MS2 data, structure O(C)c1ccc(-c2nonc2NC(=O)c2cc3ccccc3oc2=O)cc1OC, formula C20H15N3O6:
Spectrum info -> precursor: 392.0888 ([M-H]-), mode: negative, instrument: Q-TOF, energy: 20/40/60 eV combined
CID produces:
{117.0346 (46), 129.0344 (11), 145.0297 (16), 145.0408 (8), 157.0291 (11), 213.0310 (28), 229.0255 (63), 392.0878 (100)}
